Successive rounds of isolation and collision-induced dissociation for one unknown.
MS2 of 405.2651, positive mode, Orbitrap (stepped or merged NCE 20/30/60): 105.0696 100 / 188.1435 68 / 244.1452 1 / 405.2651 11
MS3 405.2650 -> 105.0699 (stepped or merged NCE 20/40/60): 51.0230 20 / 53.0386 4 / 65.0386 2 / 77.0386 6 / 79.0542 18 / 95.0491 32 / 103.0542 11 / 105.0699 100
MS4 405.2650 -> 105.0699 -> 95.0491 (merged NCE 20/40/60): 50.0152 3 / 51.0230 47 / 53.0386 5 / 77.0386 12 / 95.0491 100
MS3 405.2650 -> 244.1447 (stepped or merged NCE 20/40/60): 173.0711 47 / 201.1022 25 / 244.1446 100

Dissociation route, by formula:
C25H33N4O+ -(C17H24N4O)-> C8H9+
C25H33N4O+ -(C11H15N)-> C14H18N3O+
The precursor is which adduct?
[M+H]+
Composition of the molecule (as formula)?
C25H32N4O
Q: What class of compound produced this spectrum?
Benzylpiperidines
Propose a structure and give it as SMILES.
Cc1ccccc1CN1CCC(N2CCC(n3c(=O)[nH]c4ccccc43)CC2)CC1
Assigned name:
TBPB
